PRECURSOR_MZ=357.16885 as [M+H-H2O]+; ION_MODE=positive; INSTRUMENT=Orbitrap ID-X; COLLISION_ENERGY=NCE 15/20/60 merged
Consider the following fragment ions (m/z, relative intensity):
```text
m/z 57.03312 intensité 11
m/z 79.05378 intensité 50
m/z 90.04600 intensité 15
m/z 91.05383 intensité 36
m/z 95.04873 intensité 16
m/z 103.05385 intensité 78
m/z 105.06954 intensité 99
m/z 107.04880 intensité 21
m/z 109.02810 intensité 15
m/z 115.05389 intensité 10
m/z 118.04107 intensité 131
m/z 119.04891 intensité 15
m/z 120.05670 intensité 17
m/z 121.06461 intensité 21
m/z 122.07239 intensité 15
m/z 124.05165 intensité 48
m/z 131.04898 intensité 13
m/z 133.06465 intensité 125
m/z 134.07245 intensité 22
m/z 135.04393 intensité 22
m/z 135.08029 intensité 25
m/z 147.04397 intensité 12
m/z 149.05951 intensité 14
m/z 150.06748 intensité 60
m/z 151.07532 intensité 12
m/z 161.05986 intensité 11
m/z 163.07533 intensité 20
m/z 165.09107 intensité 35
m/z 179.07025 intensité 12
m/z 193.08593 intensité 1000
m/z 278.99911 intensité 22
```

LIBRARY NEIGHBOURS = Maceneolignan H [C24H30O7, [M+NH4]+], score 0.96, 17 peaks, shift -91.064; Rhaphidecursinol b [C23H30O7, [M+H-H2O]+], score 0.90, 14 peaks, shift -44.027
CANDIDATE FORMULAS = C14H29ClF2N4OS (+0.7 ppm), C21H26O6 (-2.1 ppm), C13H28ClFN4O5 (-2.9 ppm), C17H27F5OS (+5.0 ppm); 41 CHNOPSFCl formulas within 5 ppm
FORMULA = C21H26O6
DIAGNOSTIC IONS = 91.05383 = benzyl/tropylium
NP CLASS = Shikimates and Phenylpropanoids / Lignans
GROUPS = phenol; alcohol; methoxy; benzene ring
SMILES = C=CCc1cc(OC)c(OC(C)C(O)c2ccc(O)c(OC)c2)c(OC)c1
NAME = Myrislignan
